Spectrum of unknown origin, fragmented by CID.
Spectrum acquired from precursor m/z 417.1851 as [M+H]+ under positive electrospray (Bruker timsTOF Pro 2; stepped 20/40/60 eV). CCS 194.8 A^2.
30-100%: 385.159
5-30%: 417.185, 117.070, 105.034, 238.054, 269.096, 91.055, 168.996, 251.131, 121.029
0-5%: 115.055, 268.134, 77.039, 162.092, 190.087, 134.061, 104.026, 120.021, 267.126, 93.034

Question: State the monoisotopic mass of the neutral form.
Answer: 416.1770
Question: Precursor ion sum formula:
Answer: C22H29N2O4S+
Question: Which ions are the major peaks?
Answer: 385.159 C21H25N2O3S+; 117.070 C9H9+; 105.034 C7H5O+
Question: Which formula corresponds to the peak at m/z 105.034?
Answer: C7H5O+
Question: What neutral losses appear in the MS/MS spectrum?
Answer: CH4O (methanol) to 385.159
Question: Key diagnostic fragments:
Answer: 105.034 = benzoyl, 91.055 = benzyl/tropylium, 77.039 = phenyl
Question: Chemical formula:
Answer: C22H28N2O4S
Question: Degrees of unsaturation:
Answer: 10
Question: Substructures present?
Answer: amide; methoxy; sulfonamide; benzene ring; pyrrolidine
Question: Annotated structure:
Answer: COCC(Cc1ccccc1)N(C)C(=O)c1cccc(S(=O)(=O)N2CCCC2)c1
Question: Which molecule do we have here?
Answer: N-(1-methoxy-3-phenylpropan-2-yl)-N-methyl-3-(pyrrolidine-1-sulfonyl)benzamide
